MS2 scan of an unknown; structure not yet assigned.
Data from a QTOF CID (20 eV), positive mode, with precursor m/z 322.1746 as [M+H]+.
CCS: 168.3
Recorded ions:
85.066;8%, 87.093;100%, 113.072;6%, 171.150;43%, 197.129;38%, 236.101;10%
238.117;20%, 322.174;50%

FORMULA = C14H22F3N3O2
SMILES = CC(C)(C)C(=O)N1CCN(C(=O)NC2(C(F)(F)F)CC2)CC1
NAME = 4-(2,2-dimethylpropanoyl)-N-[1-(trifluoromethyl)cyclopropyl]piperazine-1-carboxamide
